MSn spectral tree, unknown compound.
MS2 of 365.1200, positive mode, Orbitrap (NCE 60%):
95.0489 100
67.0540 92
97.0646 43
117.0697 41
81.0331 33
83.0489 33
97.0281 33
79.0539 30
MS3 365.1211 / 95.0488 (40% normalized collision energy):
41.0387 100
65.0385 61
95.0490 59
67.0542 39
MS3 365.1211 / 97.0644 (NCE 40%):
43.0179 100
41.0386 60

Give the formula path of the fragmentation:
C16H22NaO8+, minus C10H15NaO7 gives C6H7O+
C16H22NaO8+, minus C10H13NaO7 gives C6H9O+
Q: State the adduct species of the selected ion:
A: [M+Na]+
Q: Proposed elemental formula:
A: C16H22O8
Q: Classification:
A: Carboxylic acids and derivatives / Tricarboxylic acids and derivatives
Q: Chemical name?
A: 6-(1,2-Dihydroxy-5,6-diacetoxy-3-heptenyl)-5,6-dihydro-2H-pyran-2-one
Q: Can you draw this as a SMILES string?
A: CC(=O)OC(C)C(C=CC(O)C(O)C1CC=CC(=O)O1)OC(C)=O
